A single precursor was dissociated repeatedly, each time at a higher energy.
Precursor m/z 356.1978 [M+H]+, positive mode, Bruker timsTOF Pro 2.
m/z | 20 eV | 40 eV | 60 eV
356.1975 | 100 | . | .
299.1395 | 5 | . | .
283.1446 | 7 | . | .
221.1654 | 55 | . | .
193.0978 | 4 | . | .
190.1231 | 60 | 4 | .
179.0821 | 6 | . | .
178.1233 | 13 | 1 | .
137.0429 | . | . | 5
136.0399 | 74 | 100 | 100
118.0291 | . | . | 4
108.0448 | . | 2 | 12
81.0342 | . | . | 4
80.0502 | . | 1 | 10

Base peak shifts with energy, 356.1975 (C20H26N3O3+) first, then 136.0399 (C7H6NO2+) at the top of the ramp.
Identify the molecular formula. C20H25N3O3. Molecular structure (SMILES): c1ccc(C2C(CN(C)C(=O)c3c[nH]c(=O)cc3C)OCCN2C)cc1.
